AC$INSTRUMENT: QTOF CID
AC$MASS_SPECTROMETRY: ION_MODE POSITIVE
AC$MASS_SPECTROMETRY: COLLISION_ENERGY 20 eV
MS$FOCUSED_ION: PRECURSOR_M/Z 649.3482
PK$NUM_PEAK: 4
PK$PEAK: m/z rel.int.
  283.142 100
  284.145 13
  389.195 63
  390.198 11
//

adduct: [2M+Na]+
neutral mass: 313.1790
formula: C18H23N3O2
groups: secondary amine; benzene ring; pyridine
smiles: CN(C)c1ncccc1CNCc1cccc2c1OCCCO2
name: 3-({[(3,4-dihydro-2H-1,5-benzodioxepin-6-yl)methyl]amino}methyl)-N,N-dimethylpyridin-2-amine
